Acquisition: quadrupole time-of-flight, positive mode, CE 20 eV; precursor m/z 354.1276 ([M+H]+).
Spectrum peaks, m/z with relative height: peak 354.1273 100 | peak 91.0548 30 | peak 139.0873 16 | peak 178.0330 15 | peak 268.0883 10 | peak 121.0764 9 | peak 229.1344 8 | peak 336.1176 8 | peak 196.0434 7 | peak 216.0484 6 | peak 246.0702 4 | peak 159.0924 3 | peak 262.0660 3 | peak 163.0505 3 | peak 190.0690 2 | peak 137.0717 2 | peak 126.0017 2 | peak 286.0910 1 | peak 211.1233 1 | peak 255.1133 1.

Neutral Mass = 353.1198
Precursor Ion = C19H20N3O2S+
Fragments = 229.1344 C14H17N2O+; 178.0330 C9H8NOS+; 139.0873 C7H11N2O+; 121.0764 C7H9N2+; 91.0548 C7H7+
Diagnostic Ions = 91.0548 = benzyl/tropylium
Formula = C19H19N3O2S
Rdbe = 12
Groups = amide; benzene ring; thiophene; pyrazole
Smiles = O=C(Nc1ccsc1)C1CCOC1c1cnn(Cc2ccccc2)c1
Name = (2S,3S)-2-(1-benzyl-1H-pyrazol-4-yl)-N-(thiophen-3-yl)oxolane-3-carboxamide
